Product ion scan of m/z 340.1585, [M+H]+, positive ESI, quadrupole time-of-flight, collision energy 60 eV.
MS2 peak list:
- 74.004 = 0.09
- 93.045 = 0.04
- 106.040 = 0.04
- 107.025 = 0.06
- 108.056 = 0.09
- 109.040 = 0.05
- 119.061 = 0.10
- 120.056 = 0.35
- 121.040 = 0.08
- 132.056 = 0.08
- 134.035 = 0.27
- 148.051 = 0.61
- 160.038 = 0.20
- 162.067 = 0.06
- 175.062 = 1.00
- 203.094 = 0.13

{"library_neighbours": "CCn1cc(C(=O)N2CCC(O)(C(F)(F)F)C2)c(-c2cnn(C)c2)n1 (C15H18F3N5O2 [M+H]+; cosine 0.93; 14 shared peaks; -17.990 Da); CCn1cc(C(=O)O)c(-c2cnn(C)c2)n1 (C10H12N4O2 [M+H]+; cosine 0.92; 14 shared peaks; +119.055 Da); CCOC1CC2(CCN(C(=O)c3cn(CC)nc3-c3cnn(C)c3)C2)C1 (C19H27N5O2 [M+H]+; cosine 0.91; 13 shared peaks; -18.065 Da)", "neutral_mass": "339.1507", "formula": "C15H19F2N5O2", "fragments": "134.035 C6H4N3O+; 121.040 C6H5N2O+; 108.056 C5H6N3+; 106.040 C5H4N3+; 93.045 C5H5N2+", "groups": "amide, morpholine, pyrazole", "smiles": "c1(C(=O)N2CCOC(C(F)F)C2)cn(CC)nc1-c1cnn(C)c1"}
